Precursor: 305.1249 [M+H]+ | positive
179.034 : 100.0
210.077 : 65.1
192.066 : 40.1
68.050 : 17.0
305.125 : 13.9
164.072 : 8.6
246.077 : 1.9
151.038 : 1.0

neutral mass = 304.1172
candidate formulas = C14H16N4O4 (+1.5 ppm), C11H23ClF2N2OS (-3.8 ppm), C12H21FN4S2 (-5.1 ppm), C12H13FN8O (-6.6 ppm); 41 CHNOPSFCl formulas within 10 ppm
formula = C14H16N4O4
fragments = 210.077 C10H12NO4+, 192.066 C10H10NO3+, 179.034 C9H7O4+
rdbe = 9
groups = carboxylic acid; amide; benzene ring
smiles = C(=O)(O)COc1cccc(C(=O)N(C)Cc2cn(C)nn2)c1
instrument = Bruker timsTOF Pro 2
collision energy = 20 eV
ccs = 173.6
